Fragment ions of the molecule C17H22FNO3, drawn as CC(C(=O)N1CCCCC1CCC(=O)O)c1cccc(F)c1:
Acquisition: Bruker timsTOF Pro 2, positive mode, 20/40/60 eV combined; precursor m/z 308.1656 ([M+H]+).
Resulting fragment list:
big peaks: 123.061 [C8H8F+], 140.107 [C8H14NO+]
mid-size peaks: 77.039 [C6H5+], 103.055 [C8H7+], 158.118 [C8H16NO2+], 308.166 [C17H23FNO3+]
small peaks: 81.070 [C6H9+], 122.097 [C8H12N+], 132.102, 138.092 [C8H12NO+]
